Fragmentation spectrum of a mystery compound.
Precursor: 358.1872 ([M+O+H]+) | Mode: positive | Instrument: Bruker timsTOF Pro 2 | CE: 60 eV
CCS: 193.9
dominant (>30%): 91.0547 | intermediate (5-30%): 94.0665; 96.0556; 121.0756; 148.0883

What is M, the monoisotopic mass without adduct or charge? 341.1852
Report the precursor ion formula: C18H24N5O3+
Key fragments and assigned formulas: 148.0883 C8H10N3+, 121.0756 C7H9N2+, 96.0556 C4H6N3+, 94.0665 C6H8N+, 91.0547 C7H7+
Propose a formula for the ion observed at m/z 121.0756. C7H9N2+
Fragment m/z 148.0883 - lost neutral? C10H14N2O3
Diagnostic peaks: 91.0547 = benzyl/tropylium
Elemental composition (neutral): C18H23N5O2
Determine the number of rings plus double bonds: 10
Substructures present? amide, tertiary amine, benzene ring, pyrrolidine, pyrazole
Output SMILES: CC1CN(Cc2ccccc2)CC1C(=O)Nc1cnn(CC(N)=O)c1
